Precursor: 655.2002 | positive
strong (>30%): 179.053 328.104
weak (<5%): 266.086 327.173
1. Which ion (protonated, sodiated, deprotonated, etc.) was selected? [2M+H]+
2. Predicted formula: C15H21NO3S2
3. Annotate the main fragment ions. 328.104 C15H22NO3S2+; 179.053 C10H11OS+
4. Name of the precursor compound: 4-{4-[(ethylsulfanyl)methyl]benzoyl}-1lambda6,4-thiazepane-1,1-dione
5. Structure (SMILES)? CCSCc1ccc(C(=O)N2CCCS(=O)(=O)CC2)cc1
6. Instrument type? Bruker timsTOF Pro 2
7. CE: 40 eV
8. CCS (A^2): 246.3
